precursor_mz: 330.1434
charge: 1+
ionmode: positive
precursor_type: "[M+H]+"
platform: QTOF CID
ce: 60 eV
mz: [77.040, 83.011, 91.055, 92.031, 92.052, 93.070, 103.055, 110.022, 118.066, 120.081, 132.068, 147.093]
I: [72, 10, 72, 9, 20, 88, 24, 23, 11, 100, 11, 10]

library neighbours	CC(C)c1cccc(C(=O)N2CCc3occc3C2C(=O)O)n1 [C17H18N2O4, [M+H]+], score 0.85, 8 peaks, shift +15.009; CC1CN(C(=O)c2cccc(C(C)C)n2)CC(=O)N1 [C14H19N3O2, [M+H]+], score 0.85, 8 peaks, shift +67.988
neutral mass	329.1351
formula	C15H18F3N3O2
fragments	132.068 C8H8N2+; 110.022 C3H3F3N+; 91.055 C7H7+
groups	amide; lactam; pyridine; trifluoromethyl
smiles	CC(C)c1ccc(C(=O)NC2CCN(CC(F)(F)F)C2=O)nc1
